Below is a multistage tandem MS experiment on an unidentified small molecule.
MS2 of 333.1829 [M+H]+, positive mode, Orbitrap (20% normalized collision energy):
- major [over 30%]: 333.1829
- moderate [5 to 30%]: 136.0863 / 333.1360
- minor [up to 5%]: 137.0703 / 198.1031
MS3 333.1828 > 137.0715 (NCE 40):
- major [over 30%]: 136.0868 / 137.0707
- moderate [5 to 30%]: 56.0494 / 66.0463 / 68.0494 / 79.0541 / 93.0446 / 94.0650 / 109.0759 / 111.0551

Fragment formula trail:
C16H22FN6O+ -(C9H13FN4)-> C7H9N2O+
Predicted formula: C16H21FN6O
Report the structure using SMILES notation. Cc1ccnc(N2CCN(c3nc(C(C)C)c(F)c(=O)[nH]3)CC2)n1
Substance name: 5-fluoro-2-[4-(4-methylpyrimidin-2-yl)piperazin-1-yl]-6-(propan-2-yl)-3,4-dihydropyrimidin-4-one
